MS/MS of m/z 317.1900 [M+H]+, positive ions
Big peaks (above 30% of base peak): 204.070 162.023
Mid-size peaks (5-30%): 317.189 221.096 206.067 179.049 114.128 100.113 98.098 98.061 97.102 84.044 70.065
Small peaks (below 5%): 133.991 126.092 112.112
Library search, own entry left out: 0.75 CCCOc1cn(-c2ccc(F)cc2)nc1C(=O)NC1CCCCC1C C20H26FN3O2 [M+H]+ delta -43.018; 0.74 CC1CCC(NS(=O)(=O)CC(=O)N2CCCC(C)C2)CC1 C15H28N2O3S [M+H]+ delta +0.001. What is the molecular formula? C15H28N2O3S. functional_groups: amide, sulfonamide. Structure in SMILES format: C1(NS(=O)(=O)CC(=O)N(C(C)C)C2CC2)CCC(C)CC1. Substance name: N-cyclopropyl-2-[(4-methylcyclohexyl)sulfamoyl]-N-(propan-2-yl)acetamide. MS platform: Bruker timsTOF Pro 2. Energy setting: stepped 20/40/60 eV. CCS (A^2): 177.7.
